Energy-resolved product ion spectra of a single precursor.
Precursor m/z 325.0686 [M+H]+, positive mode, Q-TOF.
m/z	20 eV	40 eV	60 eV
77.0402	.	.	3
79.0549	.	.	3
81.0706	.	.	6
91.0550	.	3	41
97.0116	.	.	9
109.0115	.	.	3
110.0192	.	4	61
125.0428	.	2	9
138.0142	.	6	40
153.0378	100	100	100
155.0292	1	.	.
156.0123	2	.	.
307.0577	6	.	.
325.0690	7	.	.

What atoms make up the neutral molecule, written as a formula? C14H16N2O3S2
Give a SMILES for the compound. CCc1sc(C(=O)NCc2nc(C(=O)O)c(C)s2)cc1C
Any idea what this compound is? 2-{[(5-ethyl-4-methylthiophen-2-yl)formamido]methyl}-5-methyl-1,3-thiazole-4-carboxylic acid
